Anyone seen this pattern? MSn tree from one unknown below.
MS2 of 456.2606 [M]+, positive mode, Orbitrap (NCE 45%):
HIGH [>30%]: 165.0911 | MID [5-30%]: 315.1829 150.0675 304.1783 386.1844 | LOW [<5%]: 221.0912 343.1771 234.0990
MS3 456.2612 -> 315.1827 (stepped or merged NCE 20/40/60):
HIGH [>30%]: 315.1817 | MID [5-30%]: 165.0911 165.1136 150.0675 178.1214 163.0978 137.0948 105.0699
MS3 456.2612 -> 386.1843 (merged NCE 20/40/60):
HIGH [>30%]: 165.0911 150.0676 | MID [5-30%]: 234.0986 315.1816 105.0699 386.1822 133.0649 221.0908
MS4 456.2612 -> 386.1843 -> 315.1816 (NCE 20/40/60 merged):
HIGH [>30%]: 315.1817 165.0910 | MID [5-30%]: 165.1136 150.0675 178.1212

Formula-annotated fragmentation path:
C24H34N5O4+ -(C7H11NO2)-> C17H23N4O2+
C24H34N5O4+ -(C5H10)-> C19H24N5O4+ -(C2HNO2)-> C17H23N4O2+
Best-fit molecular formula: C24H34N5O4+. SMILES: COc1ccc(CC[N+]2=C3N=C4C(C(=O)N(CCC(C)C)C(=O)N4C)N3CCC2)cc1OC.
